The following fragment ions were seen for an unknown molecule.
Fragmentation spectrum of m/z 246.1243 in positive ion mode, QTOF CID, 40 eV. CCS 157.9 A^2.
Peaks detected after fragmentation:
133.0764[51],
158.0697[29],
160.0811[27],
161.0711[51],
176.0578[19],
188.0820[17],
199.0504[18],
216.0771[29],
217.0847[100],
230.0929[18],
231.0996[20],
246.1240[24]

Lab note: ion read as [M+H]+, so M = 246.1243 - 1.0073 = 245.1170 Da.
Accurate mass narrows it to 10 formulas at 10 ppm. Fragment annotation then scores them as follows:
C13H15N3O2 +2.4 ppm, 88%
C11H20NO3P -4.3 ppm, 85%
C12H20ClNO2 -5.0 ppm, 75%
Parsimony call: C13H15N3O2 (+2.4 ppm, RDBE 8) beats C11H20NO3P, which covers the fragments equally but needs more heteroatom kinds.
Can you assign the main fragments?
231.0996 C12H13N3O2+, loss of a methyl radical (CH3)
230.0929 C12H12N3O2+, loss of CH4
217.0847 C11H11N3O2+, loss of C2H5
216.0771 C11H10N3O2+, loss of C2H6
199.0504 C11H7N2O2+, loss of C2H9N
188.0820 C10H10N3O+, loss of C3H6O
158.0697 C9H8N3+, loss of C4H8O2
Everything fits CCc1[nH]n(C)c(=N)c1-c1ccc2c(c1)OCO2, a C13H15N3O2 molecule.
